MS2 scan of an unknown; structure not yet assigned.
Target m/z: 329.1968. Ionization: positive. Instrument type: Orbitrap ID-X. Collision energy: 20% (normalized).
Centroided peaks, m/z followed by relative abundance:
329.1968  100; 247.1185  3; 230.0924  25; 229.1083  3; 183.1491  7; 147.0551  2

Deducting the [M+H]+ adduct from the precursor gives 329.1968 - 1.0073 = 328.1895 Da.
Note: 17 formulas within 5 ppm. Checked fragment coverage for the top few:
C15H28ClF3N2 +0.6 ppm, 70%
C18H24N4O2 -1.2 ppm, 100%
C9H26FN8O2P -1.6 ppm, 77%
C10H26ClFN8O -2.1 ppm, 77%
Of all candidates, C18H24N4O2 explains the product ions best (-1.2 ppm, RDBE 9).
The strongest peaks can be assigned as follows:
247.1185 C12H15N4O2+, loss of C6H10
230.0924 C12H12N3O2+, loss of C6H13N
229.1083 C12H13N4O+, loss of C6H12O
183.1491 C10H19N2O+, loss of C8H6N2O
Portions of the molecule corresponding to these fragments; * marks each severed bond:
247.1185 *NCCCNC(=O)c1nc(=O)c2ccccc2[nH]1
230.0924 *CCCNC(=O)c1nc(=O)c2ccccc2[nH]1
183.1491 *C(=O)NCCCNC1CCCCC1
Output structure O=C(NCCCNC1CCCCC1)c1nc(=O)c2ccccc2[nH]1, formula C18H24N4O2.
